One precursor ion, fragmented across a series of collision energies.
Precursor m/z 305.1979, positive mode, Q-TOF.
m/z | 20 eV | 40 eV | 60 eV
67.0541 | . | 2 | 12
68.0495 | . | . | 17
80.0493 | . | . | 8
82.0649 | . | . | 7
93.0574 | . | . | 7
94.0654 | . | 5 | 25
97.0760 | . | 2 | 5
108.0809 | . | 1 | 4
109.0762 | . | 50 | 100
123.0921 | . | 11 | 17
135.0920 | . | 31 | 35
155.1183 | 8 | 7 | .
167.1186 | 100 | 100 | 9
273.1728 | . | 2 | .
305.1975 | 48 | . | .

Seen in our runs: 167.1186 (C9H15N2O+) tops the low-energy scan, 109.0762 (C6H9N2+) tops the high-energy scan.
1. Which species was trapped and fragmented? [M+H]+
2. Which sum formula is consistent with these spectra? C16H24N4O2
3. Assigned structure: C1CCC(C#N)(C(=O)NCc2c(C)nn(CCOC)c2C)C1
